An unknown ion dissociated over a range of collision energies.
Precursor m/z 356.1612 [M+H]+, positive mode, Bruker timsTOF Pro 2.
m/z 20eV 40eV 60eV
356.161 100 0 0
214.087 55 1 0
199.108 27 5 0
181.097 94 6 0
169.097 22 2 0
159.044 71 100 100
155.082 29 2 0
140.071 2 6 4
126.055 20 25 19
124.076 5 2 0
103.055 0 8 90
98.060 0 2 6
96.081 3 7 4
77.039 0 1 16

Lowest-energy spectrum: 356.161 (C19H22N3O4+) on top. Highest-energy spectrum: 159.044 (C10H7O2+) on top.
1. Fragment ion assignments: 214.087 C13H12NO2+, 181.097 C9H13N2O2+, 169.097 C8H13N2O2+, 159.044 C10H7O2+, 155.082 C7H11N2O2+, 126.055 C6H8NO2+, 103.055 C8H7+, 77.039 C6H5+
2. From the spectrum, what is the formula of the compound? C19H21N3O4
3. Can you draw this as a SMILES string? c12cccc(C)c1oc(C(=O)N1CC(N3CC(C(=O)NC)CC3=O)C1)c2
4. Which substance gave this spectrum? N-methyl-1-[1-(7-methyl-1-benzofuran-2-carbonyl)azetidin-3-yl]-5-oxopyrrolidine-3-carboxamide
